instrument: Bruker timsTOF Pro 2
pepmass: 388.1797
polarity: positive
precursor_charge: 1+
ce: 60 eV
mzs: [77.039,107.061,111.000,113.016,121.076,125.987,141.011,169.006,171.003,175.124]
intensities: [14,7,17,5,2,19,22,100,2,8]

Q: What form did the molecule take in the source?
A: [M+H]+
Q: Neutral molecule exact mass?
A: 387.1714
Q: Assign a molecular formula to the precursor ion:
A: C21H27ClN3O2+
Q: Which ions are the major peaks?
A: 169.006 C8H6ClO2+, 141.011 C7H6ClO+, 113.016 C6H6Cl+, 111.000 C6H4Cl+, 107.061 C6H7N2+, 77.039 C6H5+
Q: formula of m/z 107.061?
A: C6H7N2+
Q: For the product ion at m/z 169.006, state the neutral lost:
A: C13H21N3
Q: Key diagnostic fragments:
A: 77.039 = phenyl
Q: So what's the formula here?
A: C21H26ClN3O2
Q: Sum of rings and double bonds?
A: 10
Q: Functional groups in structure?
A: amide; methoxy; aniline nitrogen; benzene ring; pyridine; piperidine; aryl chloride
Q: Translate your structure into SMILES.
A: CCN(CC1CCN(c2ccccn2)CC1)C(=O)c1ccc(OC)c(Cl)c1
